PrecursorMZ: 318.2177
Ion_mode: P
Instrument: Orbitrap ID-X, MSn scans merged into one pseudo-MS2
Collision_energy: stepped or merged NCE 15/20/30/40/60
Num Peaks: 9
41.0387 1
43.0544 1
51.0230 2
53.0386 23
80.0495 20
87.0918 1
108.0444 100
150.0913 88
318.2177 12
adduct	[M+H]+
formula	C18H27N3O2
fragments	150.0913 C9H12NO+, 108.0444 C6H6NO+, 80.0495 C5H6N+, 53.0386 C4H5+
smiles	CCCOc1ccc(CN2CCN(C(=O)C3CCC3)CC2)cn1
name	1-CYCLOBUTANECARBONYL-4-[(6-PROPOXYPYRIDIN-3-YL)METHYL]PIPERAZINE
